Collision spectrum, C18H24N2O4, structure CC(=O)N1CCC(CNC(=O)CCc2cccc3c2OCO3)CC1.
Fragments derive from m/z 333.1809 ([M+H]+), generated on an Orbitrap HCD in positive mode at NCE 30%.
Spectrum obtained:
High [>30%]:
98.0964 [C6H12N+] 140.1070 [C8H14NO+] 157.1336 [C8H17N2O+]
Mid [5-30%]:
135.0441 [C8H7O2+] 149.0598 [C9H9O2+]
Low [<5%]:
177.0548 [C10H9O3+] 291.1709 [C16H23N2O3+] 333.1812 [C18H25N2O4+]
